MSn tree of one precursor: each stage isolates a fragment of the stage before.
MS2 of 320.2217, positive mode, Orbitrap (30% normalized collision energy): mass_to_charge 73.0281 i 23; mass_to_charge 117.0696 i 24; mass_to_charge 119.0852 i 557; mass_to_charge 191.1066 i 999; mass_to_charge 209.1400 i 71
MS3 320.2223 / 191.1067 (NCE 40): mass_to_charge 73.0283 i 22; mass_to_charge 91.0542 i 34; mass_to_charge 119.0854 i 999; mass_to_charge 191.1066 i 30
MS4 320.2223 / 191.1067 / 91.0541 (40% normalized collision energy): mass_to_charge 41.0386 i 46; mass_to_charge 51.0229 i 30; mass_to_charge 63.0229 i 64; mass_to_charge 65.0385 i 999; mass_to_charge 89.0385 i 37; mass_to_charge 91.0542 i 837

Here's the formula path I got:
C19H30NO3+, minus C7H15NO gives C12H15O2+
- So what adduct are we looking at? [M+H]+
- Anyone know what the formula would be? C19H29NO3
- Which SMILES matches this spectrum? Cc1cc(C2OCCO2)c(C)cc1CNC1CCOC(C)(C)C1
